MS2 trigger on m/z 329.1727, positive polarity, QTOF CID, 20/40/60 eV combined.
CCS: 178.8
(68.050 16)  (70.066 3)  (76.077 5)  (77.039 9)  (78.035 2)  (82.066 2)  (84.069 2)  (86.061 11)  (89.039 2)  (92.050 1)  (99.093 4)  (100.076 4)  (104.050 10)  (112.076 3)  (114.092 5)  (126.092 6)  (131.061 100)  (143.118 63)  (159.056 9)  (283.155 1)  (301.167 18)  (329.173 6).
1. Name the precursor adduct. [M+H]+
2. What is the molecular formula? C16H20N6O2
3. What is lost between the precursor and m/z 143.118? C9H6N4O
4. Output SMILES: CN1CCOC2CN(C(=O)Cc3ccc(-n4cnnn4)cc3)CC21
